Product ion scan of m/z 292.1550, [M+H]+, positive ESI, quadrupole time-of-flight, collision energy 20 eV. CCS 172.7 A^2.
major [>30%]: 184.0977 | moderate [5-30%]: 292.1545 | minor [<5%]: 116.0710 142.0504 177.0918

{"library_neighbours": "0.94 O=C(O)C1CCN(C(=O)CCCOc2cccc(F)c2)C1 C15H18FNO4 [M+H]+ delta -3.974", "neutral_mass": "291.1471", "formula": "C16H21NO4", "precursor_ion": "C16H22NO4+", "fragments": "184.0977 C9H14NO3+, 116.0710 C5H10NO2+", "smiles": "Cc1cccc(OCCCC(=O)N2CCC(C(=O)O)C2)c1"}
